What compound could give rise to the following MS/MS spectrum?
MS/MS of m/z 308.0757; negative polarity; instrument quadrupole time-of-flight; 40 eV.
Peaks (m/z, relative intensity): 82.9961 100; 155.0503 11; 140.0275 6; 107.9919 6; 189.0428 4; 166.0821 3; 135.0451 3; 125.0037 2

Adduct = [M-H]-
Formula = C15H16FNO3S
Smiles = COc1cc(F)c(C(C)NC(=O)c2cccs2)cc1OC
